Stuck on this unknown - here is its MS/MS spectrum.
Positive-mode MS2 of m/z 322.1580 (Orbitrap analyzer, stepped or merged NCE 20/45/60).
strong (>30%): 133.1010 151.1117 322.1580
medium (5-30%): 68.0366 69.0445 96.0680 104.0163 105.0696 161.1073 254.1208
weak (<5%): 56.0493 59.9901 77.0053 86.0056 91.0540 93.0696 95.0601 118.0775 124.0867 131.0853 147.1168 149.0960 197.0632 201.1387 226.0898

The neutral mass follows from [M+H]+ as 322.1580 - 1.0073 = 321.1507 Da.
A 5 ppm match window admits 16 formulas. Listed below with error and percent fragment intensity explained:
C16H23N3O2S -1.2 ppm, 100%
C13H21F2N3O4 +2.2 ppm, 78%
C9H20FN9OS +3.6 ppm, 92%
C13H24FN3O3S -4.7 ppm, 93%
best_formula=C16H23N3O2S ppm_error=-1.2 rdbe=7
Fragment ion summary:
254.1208 C13H20NO2S+, loss of C3H4N2
226.0898 C11H16NO2S+, loss of C5H8N2
197.0632 C10H13O2S+, loss of C6H11N3
133.1010 C10H13+, loss of C6H11N3O2S
104.0163 C3H6NOS+, loss of C13H18N2O
96.0680 C5H8N2+, loss of C11H16NO2S
95.0601 C5H7N2+, loss of C11H17NO2S
69.0445 C3H5N2+, loss of C13H19NO2S
68.0366 C3H4N2+, loss of C13H20NO2S
The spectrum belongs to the C16H23N3O2S compound Cc1cc(C)c(C)c(S(=O)(=O)NCCCn2ccnc2)c1C.
